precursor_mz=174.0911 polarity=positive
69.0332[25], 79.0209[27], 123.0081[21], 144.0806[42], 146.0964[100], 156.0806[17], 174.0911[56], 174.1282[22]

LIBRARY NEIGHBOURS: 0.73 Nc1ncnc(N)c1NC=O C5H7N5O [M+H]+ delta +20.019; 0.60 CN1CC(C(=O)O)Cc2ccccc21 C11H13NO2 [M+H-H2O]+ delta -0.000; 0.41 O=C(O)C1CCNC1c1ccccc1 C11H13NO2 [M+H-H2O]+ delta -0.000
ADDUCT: [M+H-H2O]+
FORMULA: C11H13NO2
FRAGMENTS: 146.0964 C10H12N+; 144.0806 C10H10N+; 69.0332 C4H5O+
RDBE: 6
SMILES: c1cccc(N2CCC(C(=O)O)C2)c1
INSTRUMENT: Orbitrap ID-X
COLLISION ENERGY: NCE 20%
